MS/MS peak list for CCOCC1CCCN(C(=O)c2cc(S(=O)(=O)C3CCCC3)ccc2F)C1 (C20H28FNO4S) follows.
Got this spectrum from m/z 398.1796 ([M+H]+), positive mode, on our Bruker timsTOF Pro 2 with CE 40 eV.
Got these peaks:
| m/z | rel. int. |
|---|---|
| 122.017 | 57 |
| 170.991 | 32 |
| 186.986 | 722 |
| 255.049 | 999 |
| 284.076 | 63 |
| 352.139 | 37 |
Collision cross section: 195.5
